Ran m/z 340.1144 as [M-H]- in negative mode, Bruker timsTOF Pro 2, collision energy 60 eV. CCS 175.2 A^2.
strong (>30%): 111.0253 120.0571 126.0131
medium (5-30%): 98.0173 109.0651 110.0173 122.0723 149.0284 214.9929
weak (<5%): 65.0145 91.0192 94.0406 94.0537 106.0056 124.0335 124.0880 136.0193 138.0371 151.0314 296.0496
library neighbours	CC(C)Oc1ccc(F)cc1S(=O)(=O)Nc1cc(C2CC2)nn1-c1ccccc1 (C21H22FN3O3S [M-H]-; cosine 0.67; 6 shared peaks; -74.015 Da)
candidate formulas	C15H20FN3O3S (+2.2 ppm), C17H21ClFNO3 (+6.7 ppm), C20H20FNOS (-9.6 ppm); 64 CHNOPSFCl formulas within 10 ppm
formula	C15H20FN3O3S
fragments	126.0131 C4H4N3S-, 122.0723 C6H8N3-, 111.0253 C6H4FO-
groups	sulfonamide; benzene ring; pyrazole; aryl fluoride
smiles	CCc1cc(NS(=O)(=O)c2cc(F)ccc2OC(C)C)n(C)n1
